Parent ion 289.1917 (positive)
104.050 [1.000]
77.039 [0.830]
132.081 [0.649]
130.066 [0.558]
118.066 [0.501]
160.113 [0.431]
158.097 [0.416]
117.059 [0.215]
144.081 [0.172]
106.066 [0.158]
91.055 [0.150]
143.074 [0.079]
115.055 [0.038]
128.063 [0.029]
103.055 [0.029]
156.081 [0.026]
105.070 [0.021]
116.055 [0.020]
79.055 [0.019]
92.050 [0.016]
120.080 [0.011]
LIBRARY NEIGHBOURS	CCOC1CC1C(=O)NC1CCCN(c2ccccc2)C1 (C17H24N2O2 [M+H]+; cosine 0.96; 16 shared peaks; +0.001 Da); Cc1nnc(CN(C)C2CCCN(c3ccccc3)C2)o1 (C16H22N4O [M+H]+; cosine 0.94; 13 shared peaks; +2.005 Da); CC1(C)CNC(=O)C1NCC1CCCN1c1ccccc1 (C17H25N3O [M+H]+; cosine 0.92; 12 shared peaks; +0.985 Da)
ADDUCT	[M+H]+
FORMULA	C17H24N2O2
FRAGMENTS	160.113 C11H14N+; 158.097 C11H12N+; 132.081 C9H10N+; 130.066 C9H8N+; 118.066 C8H8N+; 117.059 C8H7N+; 104.050 C7H6N+; 77.039 C6H5+
NAME	1-{[methyl(1-phenylpiperidin-3-yl)amino]methyl}cyclopropane-1-carboxylic acid
SMILES	CN(CC1(C(=O)O)CC1)C1CCCN(c2ccccc2)C1
INSTRUMENT	Bruker timsTOF Pro 2
COLLISION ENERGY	60 eV
CCS	167.4
